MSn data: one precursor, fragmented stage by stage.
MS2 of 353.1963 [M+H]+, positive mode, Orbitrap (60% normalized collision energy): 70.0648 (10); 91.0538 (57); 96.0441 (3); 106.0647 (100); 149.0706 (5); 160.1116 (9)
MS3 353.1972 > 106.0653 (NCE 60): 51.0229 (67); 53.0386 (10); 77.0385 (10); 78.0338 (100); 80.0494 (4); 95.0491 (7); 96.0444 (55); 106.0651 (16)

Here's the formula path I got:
C20H25N4O2+ -(C13H17N3O2)-> C7H8N+
Formula: C20H24N4O2
Smiles: CC(NC(=O)NC1CCCN(Cc2ccccc2)C1=O)c1ccccn1
